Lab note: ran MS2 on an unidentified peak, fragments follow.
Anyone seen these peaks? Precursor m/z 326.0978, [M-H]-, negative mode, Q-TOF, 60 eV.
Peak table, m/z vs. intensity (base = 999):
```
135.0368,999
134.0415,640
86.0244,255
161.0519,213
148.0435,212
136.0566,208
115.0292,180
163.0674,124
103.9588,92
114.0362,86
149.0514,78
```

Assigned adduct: [M-H]-. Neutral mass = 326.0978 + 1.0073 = 327.1051 Da.
58 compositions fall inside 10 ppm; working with C14H18FN3O3S (-0.7 ppm; RDBE 7).
Assigned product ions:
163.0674 C9H8FN2-, loss of C5H9NO3S
161.0519 C9H6FN2-, loss of C5H11NO3S
136.0566 C8H7FN-, loss of C6H10N2O3S
134.0415 C8H5FN-, loss of C6H12N2O3S
103.9588 C2O3S-, loss of C12H17FN3
Give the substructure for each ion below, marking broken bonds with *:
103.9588 *C(=O)CS(*)(=O)=O
Taken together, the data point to 2-(4-cyclopropyl-7-fluoro-1,2,3,4-tetrahydroquinoxalin-1-yl)-N-methyl-2-oxoethane-1-sulfonamide (C14H18FN3O3S; CNS(=O)(=O)CC(=O)N1CCN(C2CC2)c2ccc(F)cc21).
